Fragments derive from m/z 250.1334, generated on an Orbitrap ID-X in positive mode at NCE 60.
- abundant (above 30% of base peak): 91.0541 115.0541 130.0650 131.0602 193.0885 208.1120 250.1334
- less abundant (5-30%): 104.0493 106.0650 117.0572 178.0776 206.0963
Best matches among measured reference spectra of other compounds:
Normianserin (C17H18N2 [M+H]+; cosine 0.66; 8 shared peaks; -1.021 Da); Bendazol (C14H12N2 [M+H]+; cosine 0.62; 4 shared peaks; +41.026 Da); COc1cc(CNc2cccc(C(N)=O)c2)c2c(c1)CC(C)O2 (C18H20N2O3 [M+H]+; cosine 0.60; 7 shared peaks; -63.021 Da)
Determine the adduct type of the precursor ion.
[M+H]+
Theoretical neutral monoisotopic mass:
249.1266
Elemental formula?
C16H15N3
Is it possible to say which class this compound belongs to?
Benzazepines / Dibenzazepines
Deduced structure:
NC1=NCC2c3ccccc3Cc3ccccc3N12
Name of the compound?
epinastine
